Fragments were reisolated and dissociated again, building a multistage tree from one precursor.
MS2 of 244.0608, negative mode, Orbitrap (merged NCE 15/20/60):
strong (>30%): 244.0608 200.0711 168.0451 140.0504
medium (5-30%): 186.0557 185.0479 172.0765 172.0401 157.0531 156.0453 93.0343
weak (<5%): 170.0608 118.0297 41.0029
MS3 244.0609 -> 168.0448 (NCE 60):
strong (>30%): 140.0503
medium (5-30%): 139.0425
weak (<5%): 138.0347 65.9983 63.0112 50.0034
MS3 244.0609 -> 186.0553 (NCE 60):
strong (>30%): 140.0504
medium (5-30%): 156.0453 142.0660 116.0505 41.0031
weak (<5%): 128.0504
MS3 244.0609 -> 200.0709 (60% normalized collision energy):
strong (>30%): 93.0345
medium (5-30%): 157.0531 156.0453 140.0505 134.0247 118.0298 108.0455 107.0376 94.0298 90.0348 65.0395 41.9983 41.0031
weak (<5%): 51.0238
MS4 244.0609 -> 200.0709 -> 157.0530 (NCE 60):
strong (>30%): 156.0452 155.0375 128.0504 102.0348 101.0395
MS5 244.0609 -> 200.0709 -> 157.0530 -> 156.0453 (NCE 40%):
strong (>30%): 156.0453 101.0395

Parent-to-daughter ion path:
C13H10NO4- -(C2H4O3)-> C11H6NO-
C13H10NO4- -(C2H2O2)-> C11H8NO2-
C13H10NO4- -(CO2)-> C12H10NO2- -(C2H3O)-> C10H7NO- -(H)-> C10H6NO-
What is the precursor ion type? [M-H]-
Identify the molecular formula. C13H11NO4
Compound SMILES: COc1ccccc1-n1cc(C(=O)O)ccc1=O
Identify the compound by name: 1-(2-methoxyphenyl)-6-oxo-1,6-dihydropyridine-3-carboxylic acid
